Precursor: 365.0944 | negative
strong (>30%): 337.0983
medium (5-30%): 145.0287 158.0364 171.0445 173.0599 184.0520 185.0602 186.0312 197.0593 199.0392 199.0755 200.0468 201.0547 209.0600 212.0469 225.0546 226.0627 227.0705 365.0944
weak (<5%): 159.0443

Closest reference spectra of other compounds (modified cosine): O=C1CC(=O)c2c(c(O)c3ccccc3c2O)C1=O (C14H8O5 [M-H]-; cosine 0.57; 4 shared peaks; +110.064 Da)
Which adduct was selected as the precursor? [M-H]-
Which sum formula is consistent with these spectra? C22H19ClO3
Assign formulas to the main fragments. 337.0983 C21H18ClO2-; 227.0705 C14H11O3-; 212.0469 C13H8O3-; 199.0755 C13H11O2-; 186.0312 C11H6O3-; 184.0520 C12H8O2-; 173.0599 C11H9O2-; 171.0445 C11H7O2-
Structure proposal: c1ccc2c(c1)C(=O)C(=O)C(C1CCC(c3ccc(Cl)cc3)CC1)=C2O
Title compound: Atovaquone
Which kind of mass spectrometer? Orbitrap ID-X
Collision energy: NCE 60%
